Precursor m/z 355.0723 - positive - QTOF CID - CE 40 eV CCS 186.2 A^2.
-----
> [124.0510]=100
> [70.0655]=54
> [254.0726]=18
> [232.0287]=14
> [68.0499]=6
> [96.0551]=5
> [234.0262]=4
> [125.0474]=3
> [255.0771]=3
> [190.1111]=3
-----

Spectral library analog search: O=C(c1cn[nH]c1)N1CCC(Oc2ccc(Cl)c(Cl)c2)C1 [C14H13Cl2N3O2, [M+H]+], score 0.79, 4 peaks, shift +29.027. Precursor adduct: [M+H]+. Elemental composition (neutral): C15H16Cl2N4O2. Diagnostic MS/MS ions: 70.0655 = pyrrolinium (proline/pyrrolidine immonium). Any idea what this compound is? 3-(3,4-dichlorophenoxy)-N-(1-methyl-1H-pyrazol-3-yl)pyrrolidine-1-carboxamide. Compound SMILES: Cn1ccc(NC(=O)N2CCC(Oc3ccc(Cl)c(Cl)c3)C2)n1.
